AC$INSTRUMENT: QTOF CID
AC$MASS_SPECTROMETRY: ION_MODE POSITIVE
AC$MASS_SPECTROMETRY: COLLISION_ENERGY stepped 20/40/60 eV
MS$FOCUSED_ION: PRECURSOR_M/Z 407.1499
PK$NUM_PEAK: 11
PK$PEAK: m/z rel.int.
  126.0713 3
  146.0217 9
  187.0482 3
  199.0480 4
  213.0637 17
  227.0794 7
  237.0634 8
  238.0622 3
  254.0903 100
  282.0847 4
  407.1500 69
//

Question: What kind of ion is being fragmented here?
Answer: [M+H]+
Question: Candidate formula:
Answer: C20H18F4N4O
Question: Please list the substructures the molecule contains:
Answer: amide, benzene ring, pyridine, pyrazole, trifluoromethyl, aryl fluoride
Question: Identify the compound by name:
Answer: 2-{3,5-dimethyl-1-[5-(trifluoromethyl)pyridin-2-yl]-1H-pyrazol-4-yl}-N-(2-fluoro-4-methylphenyl)acetamide
Question: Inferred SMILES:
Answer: Cc1ccc(NC(=O)Cc2c(C)nn(-c3ccc(C(F)(F)F)cn3)c2C)c(F)c1
